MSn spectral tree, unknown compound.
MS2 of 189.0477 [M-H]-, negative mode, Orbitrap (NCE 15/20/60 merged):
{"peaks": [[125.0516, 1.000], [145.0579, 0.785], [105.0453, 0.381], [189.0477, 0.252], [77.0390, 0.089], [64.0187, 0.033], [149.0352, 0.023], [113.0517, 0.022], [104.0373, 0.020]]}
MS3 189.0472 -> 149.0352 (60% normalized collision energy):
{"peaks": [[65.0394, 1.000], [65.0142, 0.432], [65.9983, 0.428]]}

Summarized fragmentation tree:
C7H7F2N2O2- -(F2H2)-> C7H5N2O2-
1. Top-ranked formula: C7H8F2N2O2
2. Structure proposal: Cc1cc(C(F)F)n(CC(=O)O)n1
